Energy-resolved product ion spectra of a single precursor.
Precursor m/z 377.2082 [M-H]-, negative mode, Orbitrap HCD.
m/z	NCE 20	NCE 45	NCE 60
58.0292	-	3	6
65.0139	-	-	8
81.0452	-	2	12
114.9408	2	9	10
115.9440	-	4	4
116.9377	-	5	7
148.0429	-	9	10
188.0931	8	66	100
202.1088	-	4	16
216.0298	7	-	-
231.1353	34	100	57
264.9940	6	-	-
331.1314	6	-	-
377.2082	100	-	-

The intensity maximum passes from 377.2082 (C21H25N6O-) at low energy to 188.0931 (C9H10N5-) at high energy.
formula: C21H26N6O
smiles: Cc1nc(NCCNC(=O)CCCc2ccccc2)cc(-n2ccnc2C)n1
